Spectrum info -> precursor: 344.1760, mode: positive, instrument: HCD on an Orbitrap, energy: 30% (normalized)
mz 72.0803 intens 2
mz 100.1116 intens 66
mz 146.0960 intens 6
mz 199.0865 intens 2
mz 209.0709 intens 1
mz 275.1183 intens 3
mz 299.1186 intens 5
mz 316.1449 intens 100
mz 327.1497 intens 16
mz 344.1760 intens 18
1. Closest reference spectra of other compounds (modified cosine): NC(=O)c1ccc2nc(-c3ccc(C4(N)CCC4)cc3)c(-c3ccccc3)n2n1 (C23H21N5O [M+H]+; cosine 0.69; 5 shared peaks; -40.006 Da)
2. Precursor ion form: [M+H]+
3. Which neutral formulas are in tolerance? C22H21N3O (+0.8 ppm), C16H26ClF4N (-0.8 ppm), C14H31ClNO4P (+2.3 ppm), C11H24ClF2N7O (-3.4 ppm); 23 CHNOPSFCl formulas within 5 ppm
4. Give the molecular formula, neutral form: C22H21N3O
5. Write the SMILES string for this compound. O=C(N)c1cnc(-c2ccc(C3(N)CCC3)cc2)c(-c2ccccc2)c1
6. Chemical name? AZD-26
